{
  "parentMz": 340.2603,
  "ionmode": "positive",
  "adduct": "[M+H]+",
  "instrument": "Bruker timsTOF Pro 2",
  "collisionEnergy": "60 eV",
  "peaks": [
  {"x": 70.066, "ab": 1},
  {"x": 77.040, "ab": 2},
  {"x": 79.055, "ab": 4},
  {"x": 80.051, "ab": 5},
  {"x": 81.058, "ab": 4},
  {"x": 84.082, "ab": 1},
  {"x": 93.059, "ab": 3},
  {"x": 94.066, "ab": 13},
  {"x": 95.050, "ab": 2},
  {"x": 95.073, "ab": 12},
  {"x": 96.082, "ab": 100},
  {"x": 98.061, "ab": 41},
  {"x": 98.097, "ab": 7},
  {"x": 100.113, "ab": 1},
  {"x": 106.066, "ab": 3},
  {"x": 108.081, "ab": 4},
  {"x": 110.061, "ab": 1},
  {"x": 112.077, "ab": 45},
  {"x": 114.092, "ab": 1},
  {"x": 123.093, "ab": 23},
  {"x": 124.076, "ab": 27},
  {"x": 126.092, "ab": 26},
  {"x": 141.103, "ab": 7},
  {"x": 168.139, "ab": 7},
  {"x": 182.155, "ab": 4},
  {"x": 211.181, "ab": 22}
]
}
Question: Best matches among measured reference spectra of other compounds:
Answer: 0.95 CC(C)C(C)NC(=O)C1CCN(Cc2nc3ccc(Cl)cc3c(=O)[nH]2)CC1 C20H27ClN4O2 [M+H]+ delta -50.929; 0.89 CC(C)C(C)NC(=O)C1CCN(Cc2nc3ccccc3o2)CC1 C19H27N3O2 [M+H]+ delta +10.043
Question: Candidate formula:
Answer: C18H33N3O3
Question: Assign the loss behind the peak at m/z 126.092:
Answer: C11H22N2O2
Question: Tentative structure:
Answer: CC(C)C(C)NC(=O)C1CCN(CC(=O)NC2CCOCC2)CC1
